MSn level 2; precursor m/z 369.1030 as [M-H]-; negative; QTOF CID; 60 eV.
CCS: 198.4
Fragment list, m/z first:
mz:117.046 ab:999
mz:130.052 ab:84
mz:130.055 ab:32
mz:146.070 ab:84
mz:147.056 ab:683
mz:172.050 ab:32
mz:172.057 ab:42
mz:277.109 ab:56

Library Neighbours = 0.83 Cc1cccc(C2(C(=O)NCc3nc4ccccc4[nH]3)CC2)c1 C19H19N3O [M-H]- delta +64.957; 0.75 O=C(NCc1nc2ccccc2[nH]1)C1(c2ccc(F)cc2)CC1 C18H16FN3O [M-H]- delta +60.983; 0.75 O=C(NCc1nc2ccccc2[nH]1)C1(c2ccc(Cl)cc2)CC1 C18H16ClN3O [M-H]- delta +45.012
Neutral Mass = 370.1100
Formula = C18H18N4O3S
Precursor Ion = C18H17N4O3S-
Smiles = O=C(NCc1nc2ccccc2[nH]1)c1ccc(N2CCCS2(=O)=O)cc1
Name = N-[(1H-1,3-benzodiazol-2-yl)methyl]-4-(1,1-dioxo-1lambda6,2-thiazolidin-2-yl)benzamide
